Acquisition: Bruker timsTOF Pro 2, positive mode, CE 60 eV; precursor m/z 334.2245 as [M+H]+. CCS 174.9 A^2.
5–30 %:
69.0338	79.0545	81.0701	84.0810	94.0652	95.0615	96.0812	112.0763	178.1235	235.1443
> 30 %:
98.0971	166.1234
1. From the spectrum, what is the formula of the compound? C17H27N5O2
2. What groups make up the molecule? amide; urea; piperidine; pyrazole
3. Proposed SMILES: Cc1cnn(CC2CCCCN2C(=O)C2CCCN(C(N)=O)C2)c1
4. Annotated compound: 3-{2-[(4-methyl-1H-pyrazol-1-yl)methyl]piperidine-1-carbonyl}piperidine-1-carboxamide
